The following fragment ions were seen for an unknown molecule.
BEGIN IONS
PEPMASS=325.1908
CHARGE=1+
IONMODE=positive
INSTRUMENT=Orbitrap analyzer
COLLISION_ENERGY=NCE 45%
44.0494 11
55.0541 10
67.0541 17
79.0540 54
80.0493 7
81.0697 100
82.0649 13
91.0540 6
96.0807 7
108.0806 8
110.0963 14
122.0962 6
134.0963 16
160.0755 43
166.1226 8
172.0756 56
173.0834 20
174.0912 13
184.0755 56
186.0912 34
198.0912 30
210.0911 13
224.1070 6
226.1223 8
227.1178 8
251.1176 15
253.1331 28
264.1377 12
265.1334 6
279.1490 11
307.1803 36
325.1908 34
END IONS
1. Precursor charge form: [M+H]+
2. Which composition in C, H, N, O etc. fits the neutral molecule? C20H24N2O2
3. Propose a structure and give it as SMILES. C=CC1CN2CCC1CC2C(O)c1ccnc2ccc(OC)cc12
4. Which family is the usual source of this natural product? Rubiaceae
